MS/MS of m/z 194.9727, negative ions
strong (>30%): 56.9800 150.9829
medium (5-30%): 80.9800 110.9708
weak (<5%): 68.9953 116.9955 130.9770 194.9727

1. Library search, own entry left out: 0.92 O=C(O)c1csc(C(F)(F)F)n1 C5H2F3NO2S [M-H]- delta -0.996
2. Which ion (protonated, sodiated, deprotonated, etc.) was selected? [M-H]-
3. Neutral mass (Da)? 195.9806
4. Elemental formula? C6H3F3O2S
5. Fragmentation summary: 150.9829 C5H2F3S-, 110.9708 C5FS-, 80.9800 C4HS-
6. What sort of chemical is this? Thiophene carboxylic acids and derivatives
7. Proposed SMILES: FC(F)(F)c1ccc(C(=O)O)s1
8. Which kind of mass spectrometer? Orbitrap ID-X
9. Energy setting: merged NCE 15/20/60
